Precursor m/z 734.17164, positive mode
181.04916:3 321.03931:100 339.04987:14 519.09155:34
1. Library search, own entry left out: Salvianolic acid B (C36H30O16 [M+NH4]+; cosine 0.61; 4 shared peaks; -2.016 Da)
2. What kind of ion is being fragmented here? [M+NH4]+
3. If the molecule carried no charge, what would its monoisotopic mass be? 716.1377
4. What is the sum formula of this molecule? C36H28O16
5. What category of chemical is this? Phenylpropanoids and polyketides / 2-arylbenzofuran flavonoids
6. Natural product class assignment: Shikimates and Phenylpropanoids; Lignans; Neolignans
7. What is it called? Schizotenuin A
8. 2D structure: O=C(C=Cc1cc(O)c2oc(-c3ccc(O)c(O)c3)c(C(=O)OC(Cc3ccc(O)c(O)c3)C(=O)O)c2c1)OC(Cc1ccc(O)c(O)c1)C(=O)O
9. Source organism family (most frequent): Lamiaceae
10. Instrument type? Orbitrap ID-X
11. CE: NCE 15%
